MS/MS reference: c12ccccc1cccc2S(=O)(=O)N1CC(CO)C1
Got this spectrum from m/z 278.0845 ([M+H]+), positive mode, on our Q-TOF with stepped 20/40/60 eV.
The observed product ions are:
<pre>
127.055 1.00
191.017 0.18
278.085 0.10
220.043 0.06
155.061 0.06
77.039 0.05
126.047 0.04
145.066 0.03
143.050 0.03
115.055 0.02
101.039 0.02
</pre>
Collision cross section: 156.9
